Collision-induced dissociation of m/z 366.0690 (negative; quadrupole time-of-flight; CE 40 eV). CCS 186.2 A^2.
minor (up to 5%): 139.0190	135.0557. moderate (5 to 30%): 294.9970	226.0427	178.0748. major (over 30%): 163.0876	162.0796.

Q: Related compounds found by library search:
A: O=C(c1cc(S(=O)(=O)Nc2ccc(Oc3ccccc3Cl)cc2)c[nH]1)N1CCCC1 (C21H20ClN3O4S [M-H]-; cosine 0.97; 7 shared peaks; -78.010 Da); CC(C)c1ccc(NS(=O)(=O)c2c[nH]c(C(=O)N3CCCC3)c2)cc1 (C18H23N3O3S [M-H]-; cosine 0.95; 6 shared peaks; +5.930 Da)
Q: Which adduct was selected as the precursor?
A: [M-H]-
Q: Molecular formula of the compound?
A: C16H18ClN3O3S
Q: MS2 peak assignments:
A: 294.9970 C12H8ClN2O3S-; 163.0876 C9H11N2O-
Q: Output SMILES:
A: c1c(S(=O)(=O)Nc2ccc(C)c(Cl)c2)c[nH]c1C(=O)N1CCCC1
